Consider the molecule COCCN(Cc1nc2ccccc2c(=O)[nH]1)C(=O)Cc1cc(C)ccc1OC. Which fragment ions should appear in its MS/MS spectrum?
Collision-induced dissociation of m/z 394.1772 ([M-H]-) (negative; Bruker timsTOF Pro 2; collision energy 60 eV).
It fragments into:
strong, >30% at m/z 145.040; 158.049; 200.083; 232.109.
medium, 5-30% at m/z 172.050; 174.065; 198.067; 232.117.
weak, <5% at m/z 102.035; 144.033; 171.055; 182.070.
